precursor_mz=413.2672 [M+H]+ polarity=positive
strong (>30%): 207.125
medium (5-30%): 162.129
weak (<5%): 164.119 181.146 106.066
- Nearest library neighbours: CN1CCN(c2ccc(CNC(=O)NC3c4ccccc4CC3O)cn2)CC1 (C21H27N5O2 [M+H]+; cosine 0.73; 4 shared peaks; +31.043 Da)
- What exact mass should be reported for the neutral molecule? 412.2587
- Elemental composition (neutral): C22H32N6O2
- Which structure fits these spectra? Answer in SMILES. CCN(CC)C(=O)C(NC(=O)NCCc1nnc2n1CCCCC2)c1ccccc1
- Instrument: Bruker timsTOF Pro 2
- CE: 40 eV
- CCS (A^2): 201.4
